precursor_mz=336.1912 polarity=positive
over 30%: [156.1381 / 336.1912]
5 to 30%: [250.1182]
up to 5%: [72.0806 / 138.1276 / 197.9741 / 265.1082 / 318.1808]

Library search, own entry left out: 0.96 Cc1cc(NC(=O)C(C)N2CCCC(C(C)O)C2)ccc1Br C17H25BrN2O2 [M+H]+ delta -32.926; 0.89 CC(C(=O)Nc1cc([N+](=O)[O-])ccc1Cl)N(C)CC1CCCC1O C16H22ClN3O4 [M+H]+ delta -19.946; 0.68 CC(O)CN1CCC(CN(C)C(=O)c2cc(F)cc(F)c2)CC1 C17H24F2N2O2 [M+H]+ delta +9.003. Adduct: [M+H]+. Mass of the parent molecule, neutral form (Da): 335.1845. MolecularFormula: C17H25N3O4. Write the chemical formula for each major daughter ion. 318.1808 C17H24N3O3+, 250.1182 C12H16N3O3+, 156.1381 C9H18NO+, 138.1276 C9H16N+. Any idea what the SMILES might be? Cc1c(NC(=O)C(C)N2CCCC(C(C)O)C2)cccc1[N+](=O)[O-]. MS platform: Orbitrap ID-X. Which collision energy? 20% (normalized).
